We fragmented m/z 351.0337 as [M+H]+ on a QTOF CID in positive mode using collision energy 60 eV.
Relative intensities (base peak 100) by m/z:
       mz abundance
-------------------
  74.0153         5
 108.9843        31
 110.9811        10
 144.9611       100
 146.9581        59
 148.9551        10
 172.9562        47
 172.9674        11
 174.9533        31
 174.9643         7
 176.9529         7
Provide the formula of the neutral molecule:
C13H16Cl2N2O3S
Structure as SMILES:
C1CCN(C(=O)c2cccc(Cl)c2Cl)CCN1S(C)(=O)=O
